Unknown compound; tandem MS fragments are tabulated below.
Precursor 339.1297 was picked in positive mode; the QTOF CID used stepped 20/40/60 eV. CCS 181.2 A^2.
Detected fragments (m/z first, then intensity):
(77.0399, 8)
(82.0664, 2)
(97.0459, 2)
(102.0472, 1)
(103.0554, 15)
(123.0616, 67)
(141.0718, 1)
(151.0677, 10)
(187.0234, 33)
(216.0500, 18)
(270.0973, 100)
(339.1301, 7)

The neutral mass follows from [M+H]+ as 339.1297 - 1.0073 = 338.1224 Da.
Elemental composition C15H19FN4O2S (+3.4 ppm, RDBE 8), picked from 70 formulas within 10 ppm.
Given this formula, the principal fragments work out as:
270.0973 C13H17FNO2S+, loss of C2H3N3
216.0500 C9H11FNO2S+, loss of C6H9N3
187.0234 C8H8FO2S+, loss of C7H12N4
123.0616 C8H8F+, loss of C7H12N4O2S
Correct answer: c1(C)cc(S(=O)(=O)N2CCCC(n3ccnn3)C2)cc(C)c1F with formula C15H19FN4O2S
